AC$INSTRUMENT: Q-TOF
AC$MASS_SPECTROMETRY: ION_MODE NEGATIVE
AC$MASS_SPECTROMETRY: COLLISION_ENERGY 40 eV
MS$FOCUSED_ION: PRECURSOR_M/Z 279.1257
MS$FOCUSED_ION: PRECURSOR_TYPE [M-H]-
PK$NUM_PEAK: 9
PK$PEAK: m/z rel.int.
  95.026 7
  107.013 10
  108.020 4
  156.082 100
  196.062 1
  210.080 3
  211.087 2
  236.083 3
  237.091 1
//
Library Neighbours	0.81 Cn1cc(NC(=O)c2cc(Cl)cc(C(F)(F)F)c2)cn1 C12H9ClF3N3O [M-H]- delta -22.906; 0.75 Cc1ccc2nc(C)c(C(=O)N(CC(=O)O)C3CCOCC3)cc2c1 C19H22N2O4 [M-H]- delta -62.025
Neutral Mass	280.1324
Candidate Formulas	C16H16N4O (+2.0 ppm), C12H21FO6 (+2.7 ppm), C14H21N2O2P (-3.9 ppm), C15H20O5 (+6.8 ppm); 19 CHNOPSFCl formulas within 10 ppm
Formula	C16H16N4O
Precursor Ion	C16H15N4O-
Groups	amide; benzene ring; pyridine; pyrazole
Smiles	c1c(C)ccc2cc(C(=O)Nc3cnn(C)c3)c(C)nc12
Name	2,7-dimethyl-N-(1-methyl-1H-pyrazol-4-yl)quinoline-3-carboxamide
